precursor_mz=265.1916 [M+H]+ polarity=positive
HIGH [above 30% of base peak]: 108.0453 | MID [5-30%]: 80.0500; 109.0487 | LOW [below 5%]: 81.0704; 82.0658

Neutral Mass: 264.1838
Candidate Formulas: C15H24N2O2 (+2.1 ppm), C13H29O3P (-4.2 ppm), C10H25ClN6 (+5.3 ppm), C8H21FN8O (+7.9 ppm); 7 CHNOPSFCl formulas within 10 ppm
Formula: C15H24N2O2
Fragments: 108.0453 C6H6NO+; 81.0704 C6H9+; 80.0500 C5H6N+
Groups: amide, alcohol
Smiles: C1CCCC(CC(CO)NC(=O)c2cccn2C)C1
Instrument: Bruker timsTOF Pro 2
Collision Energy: 40 eV
Ccs: 166.3
